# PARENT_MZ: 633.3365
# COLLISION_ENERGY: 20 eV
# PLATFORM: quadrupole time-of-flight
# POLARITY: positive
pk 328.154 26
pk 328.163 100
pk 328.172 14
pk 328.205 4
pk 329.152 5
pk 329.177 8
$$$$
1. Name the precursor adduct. [2M+Na]+
2. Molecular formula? C16H23N3O3
3. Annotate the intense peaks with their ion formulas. 328.163 C16H23N3NaO3+
